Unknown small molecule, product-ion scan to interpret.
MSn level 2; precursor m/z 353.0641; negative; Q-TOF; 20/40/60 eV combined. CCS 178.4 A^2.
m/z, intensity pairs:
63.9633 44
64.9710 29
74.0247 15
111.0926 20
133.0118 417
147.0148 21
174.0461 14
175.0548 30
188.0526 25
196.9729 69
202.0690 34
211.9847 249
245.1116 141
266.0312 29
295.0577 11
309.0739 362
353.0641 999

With [M-H]- as the ion type, we get M = 353.0641 + 1.0073 = 354.0714.
Candidates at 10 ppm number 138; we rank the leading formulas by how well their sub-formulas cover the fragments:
C15H18N2O4S2 +1.6 ppm, 88%
C12H14ClF3N4O3 +2.0 ppm, 86%
C11H14F3N4O4P +2.5 ppm, 86%
Fragment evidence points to C15H18N2O4S2; deviation +1.6 ppm, 8 rings plus double bonds.
Formulas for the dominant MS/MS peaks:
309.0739 C14H17N2O2S2-, loss of carbon dioxide (CO2)
211.9847 C8H6NO2S2-, loss of C7H11NO2
196.9729 C8H5O2S2-, loss of C7H12N2O2
133.0118 C8H5S-, loss of C7H12N2O4S
63.9633 O2S-, loss of C15H17N2O2S
Explained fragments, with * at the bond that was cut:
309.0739 *CN1CCC(NS(=O)(=O)c2csc3ccccc23)CC1
211.9847 *NS(=O)(=O)c1csc2ccccc12
196.9729 *S(=O)(=O)c1csc2ccccc12
133.0118 *c1csc2ccccc12
Solution: 2-[4-(1-benzothiophene-3-sulfonamido)piperidin-1-yl]acetic acid (C15H18N2O4S2), SMILES O=C(O)CN1CCC(NS(=O)(=O)c2csc3ccccc23)CC1.
